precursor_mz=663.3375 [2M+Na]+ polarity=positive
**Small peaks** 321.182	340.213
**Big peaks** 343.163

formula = C17H24N2O4
precursor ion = C34H48N4NaO8+
fragments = 343.163 C17H24N2NaO4+
instrument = Bruker timsTOF Pro 2
collision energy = 20 eV
ccs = 258.1
